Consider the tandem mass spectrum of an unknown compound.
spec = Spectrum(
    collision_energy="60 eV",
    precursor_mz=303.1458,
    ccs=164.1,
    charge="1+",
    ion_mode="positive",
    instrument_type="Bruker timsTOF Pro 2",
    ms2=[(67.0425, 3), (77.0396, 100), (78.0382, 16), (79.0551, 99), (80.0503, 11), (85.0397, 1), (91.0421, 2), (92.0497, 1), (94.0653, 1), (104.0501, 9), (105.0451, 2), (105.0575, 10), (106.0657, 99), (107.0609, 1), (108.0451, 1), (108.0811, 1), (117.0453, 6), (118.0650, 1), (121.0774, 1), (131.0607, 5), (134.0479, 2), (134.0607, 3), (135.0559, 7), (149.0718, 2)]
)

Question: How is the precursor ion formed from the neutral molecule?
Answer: [M+H]+
Question: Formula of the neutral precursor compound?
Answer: C15H18N4O3
Question: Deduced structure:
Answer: O=C(NC1COCC1Oc1cn[nH]c1)c1[nH]ccc1C1CC1
